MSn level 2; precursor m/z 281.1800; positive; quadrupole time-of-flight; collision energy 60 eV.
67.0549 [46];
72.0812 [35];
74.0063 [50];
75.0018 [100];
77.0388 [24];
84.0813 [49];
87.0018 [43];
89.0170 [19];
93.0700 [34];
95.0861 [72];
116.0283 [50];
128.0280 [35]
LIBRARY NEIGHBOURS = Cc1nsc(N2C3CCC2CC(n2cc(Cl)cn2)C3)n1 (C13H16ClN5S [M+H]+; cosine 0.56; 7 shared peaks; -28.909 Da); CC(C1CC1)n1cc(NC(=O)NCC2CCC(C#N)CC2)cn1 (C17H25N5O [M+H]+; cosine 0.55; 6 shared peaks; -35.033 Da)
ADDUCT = [M+H]+
NEUTRAL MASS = 280.1722
CANDIDATE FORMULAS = C14H24N4S (+2.0 ppm), C11H22F2N4O2 (+5.9 ppm), C16H25ClN2 (+7.5 ppm), C16H22F2N2 (-8.5 ppm), C14H21FN4O (+9.9 ppm); 12 CHNOPSFCl formulas within 10 ppm
FORMULA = C14H24N4S
FRAGMENTS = 128.0280 C4H6N3S+, 116.0283 C3H6N3S+, 95.0861 C7H11+, 93.0700 C7H9+, 87.0018 C2H3N2S+, 84.0813 C5H10N+, 72.0812 C4H10N+, 67.0549 C5H7+
SMILES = Cc1nsc(NCC2CCCCC2N2CCCC2)n1
